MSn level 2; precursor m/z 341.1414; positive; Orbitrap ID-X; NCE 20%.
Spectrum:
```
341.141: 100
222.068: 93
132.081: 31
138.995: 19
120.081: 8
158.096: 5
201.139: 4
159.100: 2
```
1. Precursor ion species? [M+H]+
2. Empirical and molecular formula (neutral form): C20H21ClN2O
3. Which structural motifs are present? amide, aniline nitrogen, benzene ring, piperidine, aryl chloride
4. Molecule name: 1-[1-(3-CHLOROBENZOYL)PIPERIDIN-4-YL]-2,3-DIHYDRO-1H-INDOLE
5. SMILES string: O=C(c1cccc(Cl)c1)N1CCC(N2CCc3ccccc32)CC1
